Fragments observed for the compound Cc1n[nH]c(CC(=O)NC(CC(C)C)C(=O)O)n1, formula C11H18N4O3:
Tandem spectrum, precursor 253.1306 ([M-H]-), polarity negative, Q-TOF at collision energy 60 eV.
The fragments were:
mz 65.9984 intensity 12 C3NO-
mz 82.0401 intensity 4 C3H4N3-
mz 82.0662 intensity 5 C5H8N-
mz 94.0414 intensity 41 C4H4N3-
mz 95.0494 intensity 35 C6H7O-
mz 96.0566 intensity 100 C4H6N3-
mz 122.0365 intensity 19 C5H4N3O-
mz 130.0866 intensity 49 C6H12NO2-
